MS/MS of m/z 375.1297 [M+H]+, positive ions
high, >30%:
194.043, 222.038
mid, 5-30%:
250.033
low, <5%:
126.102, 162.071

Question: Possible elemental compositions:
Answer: C23H16F2N2O (-1.7 ppm), C18H22N4OS2 (-2.9 ppm), C18H19FN4O2S (+3.1 ppm), C11H24Cl2N6O4 (-3.2 ppm); 56 CHNOPSFCl formulas within 5 ppm
Question: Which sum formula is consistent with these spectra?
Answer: C18H19FN4O2S
Question: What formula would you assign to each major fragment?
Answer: 250.033 C12H9FNO2S+; 222.038 C11H9FNOS+; 194.043 C10H9FNS+
Question: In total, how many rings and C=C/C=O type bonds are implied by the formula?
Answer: 11
Question: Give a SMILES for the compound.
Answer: CCc1nn(C)cc1NC(=O)Cn1c(-c2ccc(F)cc2)c(C)sc1=O
Question: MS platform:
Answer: Orbitrap ID-X
Question: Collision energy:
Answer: NCE 30%
